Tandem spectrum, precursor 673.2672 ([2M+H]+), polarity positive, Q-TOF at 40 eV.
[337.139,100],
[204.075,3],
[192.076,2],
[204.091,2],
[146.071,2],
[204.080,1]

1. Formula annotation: C15H15F3N6
2. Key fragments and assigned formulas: 204.075 C8H9F3N3+
3. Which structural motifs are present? nitrile; pyridine; trifluoromethyl
4. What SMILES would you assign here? CN(Cc1nnc2n1CCCC2C(F)(F)F)c1ccc(C#N)cn1
